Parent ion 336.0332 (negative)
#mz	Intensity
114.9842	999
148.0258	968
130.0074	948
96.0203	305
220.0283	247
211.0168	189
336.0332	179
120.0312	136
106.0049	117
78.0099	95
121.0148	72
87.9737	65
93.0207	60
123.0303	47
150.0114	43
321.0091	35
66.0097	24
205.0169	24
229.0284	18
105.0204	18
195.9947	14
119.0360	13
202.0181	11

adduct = [M-H]-
candidate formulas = C13H12ClN5O2S (+1.3 ppm), C16H10F3NO2S (+6.1 ppm), C14H13ClN3O3P (+6.4 ppm), C15H10ClF2N3O2 (-7.4 ppm); 100 CHNOPSFCl formulas within 10 ppm
formula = C13H12ClN5O2S
smiles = CS(=O)c1nncn1Cc1nc(Cc2cccc(Cl)c2)no1
instrument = Bruker timsTOF Pro 2
collision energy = 20/40/60 eV combined
ccs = 182.7
